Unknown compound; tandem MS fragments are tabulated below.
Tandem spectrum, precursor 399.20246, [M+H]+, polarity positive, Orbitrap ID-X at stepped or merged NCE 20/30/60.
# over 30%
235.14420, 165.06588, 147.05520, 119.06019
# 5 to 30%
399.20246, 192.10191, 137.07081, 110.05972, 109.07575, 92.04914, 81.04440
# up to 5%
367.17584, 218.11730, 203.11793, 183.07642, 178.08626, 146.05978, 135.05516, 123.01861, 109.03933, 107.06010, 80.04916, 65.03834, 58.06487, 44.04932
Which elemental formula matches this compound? C21H26N4O4
Which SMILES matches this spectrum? COC(=O)c1ccc(N2CCN(C(=O)c3cn[nH]c3C3CCCO3)C(C)C2)cc1
